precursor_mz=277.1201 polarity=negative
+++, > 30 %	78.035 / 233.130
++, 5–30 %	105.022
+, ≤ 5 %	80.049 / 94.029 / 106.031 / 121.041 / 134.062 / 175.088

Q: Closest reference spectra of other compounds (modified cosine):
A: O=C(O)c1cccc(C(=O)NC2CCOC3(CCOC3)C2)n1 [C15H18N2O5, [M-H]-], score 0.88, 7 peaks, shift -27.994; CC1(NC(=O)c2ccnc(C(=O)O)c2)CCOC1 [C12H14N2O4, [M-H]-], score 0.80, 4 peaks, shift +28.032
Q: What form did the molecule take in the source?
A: [M-H]-
Q: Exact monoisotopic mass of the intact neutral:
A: 278.1267
Q: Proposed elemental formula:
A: C14H18N2O4
Q: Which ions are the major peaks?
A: 233.130 C13H17N2O2-; 121.041 C6H5N2O-; 105.022 C6H3NO-; 80.049 C5H6N-; 78.035 C5H4N-
Q: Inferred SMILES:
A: CC1(C)CC(NC(=O)c2cccc(C(=O)O)n2)CCO1
Q: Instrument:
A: Bruker timsTOF Pro 2
Q: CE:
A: 40 eV
Q: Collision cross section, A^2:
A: 176.4
